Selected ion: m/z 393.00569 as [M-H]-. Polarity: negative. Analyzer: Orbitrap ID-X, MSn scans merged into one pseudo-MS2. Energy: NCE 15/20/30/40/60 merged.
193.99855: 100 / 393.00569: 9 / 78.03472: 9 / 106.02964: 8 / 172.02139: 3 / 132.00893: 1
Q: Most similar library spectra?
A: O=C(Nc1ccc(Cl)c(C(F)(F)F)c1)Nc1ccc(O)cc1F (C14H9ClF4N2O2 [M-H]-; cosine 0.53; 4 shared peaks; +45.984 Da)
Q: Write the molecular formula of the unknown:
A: C15H8ClF5N2O3
Q: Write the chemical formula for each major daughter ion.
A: 193.99855 C7H4ClF3N-, 172.02139 C7H4F2NO2-, 106.02964 C6H4NO-, 78.03472 C5H4N-
Q: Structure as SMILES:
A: O=C(Nc1ccc2c(c1)OC(F)(F)O2)Nc1ccc(Cl)c(C(F)(F)F)c1
